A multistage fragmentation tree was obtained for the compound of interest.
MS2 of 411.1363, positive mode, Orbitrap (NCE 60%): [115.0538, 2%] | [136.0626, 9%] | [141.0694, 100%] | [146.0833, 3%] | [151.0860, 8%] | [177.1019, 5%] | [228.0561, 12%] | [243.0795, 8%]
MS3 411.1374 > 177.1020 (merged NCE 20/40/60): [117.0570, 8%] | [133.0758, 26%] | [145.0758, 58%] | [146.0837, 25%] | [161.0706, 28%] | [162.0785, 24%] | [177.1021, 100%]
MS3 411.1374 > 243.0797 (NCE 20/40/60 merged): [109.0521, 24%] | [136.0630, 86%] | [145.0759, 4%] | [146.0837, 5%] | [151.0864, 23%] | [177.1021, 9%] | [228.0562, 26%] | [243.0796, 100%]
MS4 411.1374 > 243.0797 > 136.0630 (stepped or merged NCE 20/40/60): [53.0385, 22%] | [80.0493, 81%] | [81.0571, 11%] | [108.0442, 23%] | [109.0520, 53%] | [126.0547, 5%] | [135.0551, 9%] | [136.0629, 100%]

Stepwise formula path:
C22H23N2O4S+ -(C12H10O3S)-> C10H13N2O+
C22H23N2O4S+ -(C12H8O)-> C10H15N2O3S+ -(C3H7O2S)-> C7H8N2O+
Q: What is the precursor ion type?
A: [M+H]+
Q: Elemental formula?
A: C22H22N2O4S
Q: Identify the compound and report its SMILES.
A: COc1ccc(N2CCCS2(=O)=O)cc1NC(=O)Cc1cccc2ccccc12
